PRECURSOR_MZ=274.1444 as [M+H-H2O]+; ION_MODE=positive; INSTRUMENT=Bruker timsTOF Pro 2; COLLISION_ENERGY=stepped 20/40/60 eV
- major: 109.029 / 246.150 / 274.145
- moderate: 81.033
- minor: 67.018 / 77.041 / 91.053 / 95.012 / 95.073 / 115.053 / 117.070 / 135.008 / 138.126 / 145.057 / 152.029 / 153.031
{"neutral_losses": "CO (carbon monoxide) to 246.150", "formula": "C16H21NO4", "smiles": "c1coc(CC(=O)O)c1C(=O)N1CCC2(CCCCC2)C1"}
